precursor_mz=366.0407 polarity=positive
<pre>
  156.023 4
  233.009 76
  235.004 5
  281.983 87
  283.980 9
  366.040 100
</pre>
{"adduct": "[M+Na]+", "neutral_mass": "343.0512", "candidate_formulas": "C15H15F2NO2S2 (+0.7 ppm), C13H4F3N9 (-7.9 ppm), C8H16ClF2NO9 (+9.7 ppm), C14H17NO5S2 (-9.7 ppm); 104 CHNOPSFCl formulas within 10 ppm", "formula": "C15H15F2NO2S2", "groups": "benzene ring; thiazole; aryl fluoride", "smiles": "c1(CS(=O)C2CCOCC2)nc(-c2c(F)cccc2F)cs1", "instrument": "Bruker timsTOF Pro 2", "collision_energy": "20 eV", "ccs": "179.0"}
